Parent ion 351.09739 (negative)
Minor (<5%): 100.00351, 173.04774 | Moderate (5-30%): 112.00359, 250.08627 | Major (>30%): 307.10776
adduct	[M-H]-
formula	C19H16N2O5
precursor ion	C19H15N2O5-
fragments	307.10776 C18H15N2O3-, 250.08627 C16H12NO2-, 100.00351 C3H2NO3-
neutral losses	CO2 (carbon dioxide) to 307.10776
rdbe	13
class	Amino acids, peptides, and analogues
groups	carboxylic acid, amide, benzene ring, pyridine
name	Roxadustat
smiles	c1(Oc2ccc3c(O)c(C(=O)NCC(=O)O)nc(C)c3c2)ccccc1
instrument	Orbitrap ID-X
collision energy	NCE 30%
